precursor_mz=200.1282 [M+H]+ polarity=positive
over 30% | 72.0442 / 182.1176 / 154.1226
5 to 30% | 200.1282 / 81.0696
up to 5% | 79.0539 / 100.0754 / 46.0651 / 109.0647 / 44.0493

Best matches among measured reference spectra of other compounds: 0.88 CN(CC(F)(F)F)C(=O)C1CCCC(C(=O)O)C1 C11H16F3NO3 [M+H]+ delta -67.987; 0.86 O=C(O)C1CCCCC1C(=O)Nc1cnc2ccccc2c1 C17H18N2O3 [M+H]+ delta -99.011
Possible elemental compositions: C10H17NO3 (+0.4 ppm)
Composition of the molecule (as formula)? C10H17NO3
Observed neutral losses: H2O (water) to 182.1176, CH2O2 (formic acid (or H2O + CO)) to 154.1226
What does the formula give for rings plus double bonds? 3
Structural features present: carboxylic acid, amide
Report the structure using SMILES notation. CN(C)C(=O)C1CCC(C(=O)O)CC1
Identified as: 4-(dimethylcarbamoyl)cyclohexane-1-carboxylic acid
Instrument: Orbitrap ID-X
Energy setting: NCE 20/30/60 merged
